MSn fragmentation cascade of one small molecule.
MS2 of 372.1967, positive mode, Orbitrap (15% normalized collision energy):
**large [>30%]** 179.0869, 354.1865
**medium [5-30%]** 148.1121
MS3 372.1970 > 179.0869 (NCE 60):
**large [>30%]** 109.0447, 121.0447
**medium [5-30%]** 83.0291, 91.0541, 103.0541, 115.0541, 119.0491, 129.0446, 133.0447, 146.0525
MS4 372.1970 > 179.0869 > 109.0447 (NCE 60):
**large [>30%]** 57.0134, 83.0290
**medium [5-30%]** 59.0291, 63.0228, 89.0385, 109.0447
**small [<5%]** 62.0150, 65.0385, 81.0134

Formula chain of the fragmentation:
C22H27FNO3+ -(C11H15NO2)-> C11H12FO+ -(C4H6O)-> C7H6F+
adduct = [M+H]+
formula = C22H26FNO3
smiles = Cc1cc(C)cc(C(O)CNC(=O)C2(c3ccc(F)cc3)CCOCC2)c1
